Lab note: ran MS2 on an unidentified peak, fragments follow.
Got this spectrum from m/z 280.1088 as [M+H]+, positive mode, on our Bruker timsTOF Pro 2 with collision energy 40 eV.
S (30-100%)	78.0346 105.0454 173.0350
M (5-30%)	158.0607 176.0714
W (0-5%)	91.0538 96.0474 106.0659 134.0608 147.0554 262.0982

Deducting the [M+H]+ adduct from the precursor gives 280.1088 - 1.0073 = 279.1015 Da.
Elemental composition C16H13N3O2 (+2.7 ppm, RDBE 12), picked from 25 formulas within 10 ppm.
The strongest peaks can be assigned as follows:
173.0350 C9H5N2O2+, loss of C7H9N
134.0608 C8H8NO+, loss of C8H6N2O
106.0659 C7H8N+, loss of C9H6N2O2
Verdict: N-(2-methylphenyl)-4-oxo-4H-pyrido[1,2-a]pyrimidine-3-carboxamide, formula C16H13N3O2, SMILES Cc1ccccc1NC(=O)c1cnc2ccccn2c1=O.
